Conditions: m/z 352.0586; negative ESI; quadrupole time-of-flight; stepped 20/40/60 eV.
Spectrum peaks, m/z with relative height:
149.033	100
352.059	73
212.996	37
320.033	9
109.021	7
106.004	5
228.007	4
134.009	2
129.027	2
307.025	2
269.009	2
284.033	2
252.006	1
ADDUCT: [M-H]-
FORMULA: C12H14F3N3O4S
PRECURSOR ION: C12H13F3N3O4S-
FRAGMENTS: 320.033 C11H9F3N3O3S-; 212.996 C5H4F3N2O2S-; 149.033 C5H4F3N2-
SMILES: COCC(NS(=O)(=O)c1cn(C)nc1C(F)(F)F)c1ccco1
NAME: N-[1-(furan-2-yl)-2-methoxyethyl]-1-methyl-3-(trifluoromethyl)-1H-pyrazole-4-sulfonamide
